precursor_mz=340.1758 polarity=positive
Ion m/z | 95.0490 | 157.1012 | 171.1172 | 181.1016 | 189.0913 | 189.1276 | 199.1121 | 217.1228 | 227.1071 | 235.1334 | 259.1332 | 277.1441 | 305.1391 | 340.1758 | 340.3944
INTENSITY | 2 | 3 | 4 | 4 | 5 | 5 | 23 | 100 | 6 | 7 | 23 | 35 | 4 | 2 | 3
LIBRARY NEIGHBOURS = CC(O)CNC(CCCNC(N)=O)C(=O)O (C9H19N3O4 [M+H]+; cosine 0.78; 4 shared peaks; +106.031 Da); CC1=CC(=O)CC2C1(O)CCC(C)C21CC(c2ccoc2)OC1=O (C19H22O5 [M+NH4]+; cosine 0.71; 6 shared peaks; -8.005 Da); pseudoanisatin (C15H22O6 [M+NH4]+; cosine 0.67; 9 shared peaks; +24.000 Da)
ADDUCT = [M+NH4]+
FORMULA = C17H22O6
PRECURSOR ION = C17H26NO6+
CLASS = Lipids and lipid-like molecules > Prenol lipids > Terpene lactones
NP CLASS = Terpenoids / Sesquiterpenoids / Guaiane sesquiterpenoids
GROUPS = ester, lactone, alcohol
NAME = Solstitialin A 13-acetate
SMILES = C12CCC(=C)C3CC(O)C(=C)C3C1OC(=O)C2(O)COC(C)=O
MAIN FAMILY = Asteraceae
INSTRUMENT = Orbitrap ID-X
COLLISION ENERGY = NCE 20%
